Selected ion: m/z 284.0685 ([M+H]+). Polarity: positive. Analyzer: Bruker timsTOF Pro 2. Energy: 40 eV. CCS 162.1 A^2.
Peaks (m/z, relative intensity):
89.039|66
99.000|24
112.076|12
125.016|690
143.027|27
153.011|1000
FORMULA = C13H14ClNO4
NAME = 4-(3-chloro-4-methylbenzoyl)morpholine-3-carboxylic acid
SMILES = Cc1ccc(C(=O)N2CCOCC2C(=O)O)cc1Cl
